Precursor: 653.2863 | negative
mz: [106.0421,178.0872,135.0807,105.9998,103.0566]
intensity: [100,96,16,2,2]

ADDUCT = [2M-H]-
NEUTRAL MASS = 327.1471
FORMULA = C19H21NO4
FRAGMENTS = 178.0872 C10H12NO2-, 135.0807 C9H11O-, 106.0421 C7H6O-
NAME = 3-[2-(4-ethoxyphenyl)acetamido]-2-phenylpropanoic acid
SMILES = CCOc1ccc(CC(=O)NCC(C(=O)O)c2ccccc2)cc1
INSTRUMENT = Bruker timsTOF Pro 2
COLLISION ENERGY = 60 eV
CCS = 252.6
